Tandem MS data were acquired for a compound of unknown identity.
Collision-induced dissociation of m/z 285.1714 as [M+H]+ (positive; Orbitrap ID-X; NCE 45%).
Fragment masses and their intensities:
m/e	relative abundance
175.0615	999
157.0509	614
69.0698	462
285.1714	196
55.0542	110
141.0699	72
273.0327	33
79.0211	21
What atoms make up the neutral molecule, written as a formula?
C16H20N4O
Notes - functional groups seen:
alcohol, nitrile, pyrimidine
Structure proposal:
N#Cc1ncc2cc(CO)n(CCC3CCCCC3)c2n1
